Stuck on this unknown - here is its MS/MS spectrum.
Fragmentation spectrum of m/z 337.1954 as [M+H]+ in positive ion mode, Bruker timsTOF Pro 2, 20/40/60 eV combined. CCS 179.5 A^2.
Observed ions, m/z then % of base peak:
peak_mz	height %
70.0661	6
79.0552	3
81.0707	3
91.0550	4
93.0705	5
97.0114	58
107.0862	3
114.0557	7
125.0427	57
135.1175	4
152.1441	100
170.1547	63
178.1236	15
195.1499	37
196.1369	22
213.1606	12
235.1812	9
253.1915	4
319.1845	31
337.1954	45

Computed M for [M+H]+: 337.1954 - 1.0073 = 336.1881
We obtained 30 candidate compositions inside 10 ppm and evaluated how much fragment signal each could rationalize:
C15H29FN2O3S -0.5 ppm, 93%
C18H28N2O2S +2.9 ppm, 100%
C11H25FN8OS +7.5 ppm, 98%
Rather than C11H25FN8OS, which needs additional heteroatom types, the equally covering C18H28N2O2S is selected (+2.9 ppm, RDBE 6).
Fragment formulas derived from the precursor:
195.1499 C11H19N2O+, loss of C7H10OS
170.1547 C10H20NO+, loss of C8H9NOS
152.1441 C10H18N+, loss of C8H11NO2S
125.0427 C7H9S+, loss of C11H20N2O2
97.0114 C5H5S+, loss of C13H24N2O2
Fragment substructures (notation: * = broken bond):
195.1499 *NC(=O)N1CCCC1C1CCCCC1*
170.1547 *N1CCCC1C1CCCCC1O
152.1441 *C1CCCCC1C1CCCN1*
125.0427 *C(CC)c1cccs1
Answer: C18H28N2O2S, CCC(NC(=O)N1CCCC1C1CCCCC1O)c1cccs1
